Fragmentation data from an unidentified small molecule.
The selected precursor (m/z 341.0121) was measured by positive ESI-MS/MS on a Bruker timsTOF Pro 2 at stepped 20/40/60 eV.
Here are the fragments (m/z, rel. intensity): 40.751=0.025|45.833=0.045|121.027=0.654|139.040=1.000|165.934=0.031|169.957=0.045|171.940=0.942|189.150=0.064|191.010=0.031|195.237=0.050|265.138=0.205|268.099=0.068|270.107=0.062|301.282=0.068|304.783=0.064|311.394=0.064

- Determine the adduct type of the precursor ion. [M+H]+
- Neutral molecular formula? C13H13BrN2O4
- What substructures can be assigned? carboxylic acid, amide, furan, aryl bromide
- Canonical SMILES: Cc1oc(CN(C)C(=O)c2cc(Br)c[nH]2)cc1C(=O)O
- Name: 5-{[1-(4-bromo-1H-pyrrol-2-yl)-N-methylformamido]methyl}-2-methylfuran-3-carboxylic acid
